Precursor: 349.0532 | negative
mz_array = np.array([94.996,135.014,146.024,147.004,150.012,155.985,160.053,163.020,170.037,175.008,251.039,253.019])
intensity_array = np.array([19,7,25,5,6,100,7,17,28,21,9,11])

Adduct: [M-H]-
Candidate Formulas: C15H15ClN4O2S (+0.1 ppm), C18H16F2OS2 (-1.7 ppm), C23H11ClN2 (-1.7 ppm), C9H20Cl2N4O4S (+6.4 ppm), C7H11ClF4N8O2 (-7.1 ppm); 134 CHNOPSFCl formulas within 10 ppm
Formula: C15H15ClN4O2S
Smiles: COc1cc(NCc2nc(-c3cccs3)n[nH]2)c(OC)cc1Cl
Instrument: Bruker timsTOF Pro 2
Collision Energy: 60 eV
Ccs: 195.3
